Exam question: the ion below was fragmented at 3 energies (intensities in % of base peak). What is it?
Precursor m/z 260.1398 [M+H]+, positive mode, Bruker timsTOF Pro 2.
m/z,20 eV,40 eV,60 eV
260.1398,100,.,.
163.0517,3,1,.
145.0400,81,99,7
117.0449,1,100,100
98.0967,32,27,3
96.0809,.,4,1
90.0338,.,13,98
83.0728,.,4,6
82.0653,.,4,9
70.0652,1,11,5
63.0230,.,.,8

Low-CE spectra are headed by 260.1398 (C14H18N3O2+); high-CE spectra are headed by 117.0449 (C7H5N2+).
Exercise: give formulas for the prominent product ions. 145.0400 C8H5N2O+, 117.0449 C7H5N2+, 98.0967 C6H12N+, 70.0652 C4H8N+
From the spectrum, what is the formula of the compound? C14H17N3O2
Can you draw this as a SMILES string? CN1CCC(COC(=O)c2ccn3cncc3c2)C1
Best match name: (1-methylpyrrolidin-3-yl)methyl imidazo[1,5-a]pyridine-7-carboxylate
